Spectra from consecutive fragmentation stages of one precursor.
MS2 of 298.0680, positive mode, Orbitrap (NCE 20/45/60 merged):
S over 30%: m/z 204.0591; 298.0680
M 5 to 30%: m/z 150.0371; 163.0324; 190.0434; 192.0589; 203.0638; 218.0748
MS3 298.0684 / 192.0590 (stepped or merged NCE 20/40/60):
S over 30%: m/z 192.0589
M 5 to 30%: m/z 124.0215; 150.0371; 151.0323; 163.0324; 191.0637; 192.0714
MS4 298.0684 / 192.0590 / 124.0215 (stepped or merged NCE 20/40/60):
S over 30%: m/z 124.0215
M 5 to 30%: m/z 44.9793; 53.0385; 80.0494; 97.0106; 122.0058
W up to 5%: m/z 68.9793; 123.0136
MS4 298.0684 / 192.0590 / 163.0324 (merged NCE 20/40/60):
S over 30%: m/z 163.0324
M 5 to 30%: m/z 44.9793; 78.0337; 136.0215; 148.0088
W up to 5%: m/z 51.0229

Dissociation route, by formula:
C12H16N3O2S2+, minus C3H6O2S gives C9H10N3S+, minus CH3N gives C8H7N2S+
1. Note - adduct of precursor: [M+H]+
2. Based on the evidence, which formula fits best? C12H15N3O2S2
3. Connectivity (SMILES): Cc1nc(N2CC(S(C)(=O)=O)C2)c2c(C)csc2n1
4. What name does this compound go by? 1-{2,5-dimethylthieno[2,3-d]pyrimidin-4-yl}-3-methanesulfonylazetidine
